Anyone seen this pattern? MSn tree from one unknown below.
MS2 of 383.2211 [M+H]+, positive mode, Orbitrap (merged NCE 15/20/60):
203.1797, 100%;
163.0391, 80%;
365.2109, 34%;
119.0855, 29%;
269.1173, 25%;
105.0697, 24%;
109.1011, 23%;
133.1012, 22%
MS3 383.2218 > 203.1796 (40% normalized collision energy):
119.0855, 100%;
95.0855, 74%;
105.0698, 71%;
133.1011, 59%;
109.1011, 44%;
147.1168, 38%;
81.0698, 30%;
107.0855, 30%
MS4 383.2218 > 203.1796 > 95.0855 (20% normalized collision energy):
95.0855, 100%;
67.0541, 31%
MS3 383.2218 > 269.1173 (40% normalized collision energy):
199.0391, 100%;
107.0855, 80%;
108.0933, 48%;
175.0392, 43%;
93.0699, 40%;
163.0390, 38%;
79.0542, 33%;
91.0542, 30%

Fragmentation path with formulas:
C24H31O4+ -(C9H8O4)-> C15H23+ -(C8H12)-> C7H11+
C24H31O4+ -(C7H14O)-> C17H17O3+
Formula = C24H30O4
Np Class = Shikimates and Phenylpropanoids; Coumarins
Smiles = CC1=CCC2C(C)(C)C(O)CCC2(C)C1COc1ccc2ccc(=O)oc2c1
Name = (3'alpha,5'alpha,9'xi,10'beta)-O-(3-Hydroxy-7-drimen-11-yl)umbelliferone
Main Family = Apiaceae
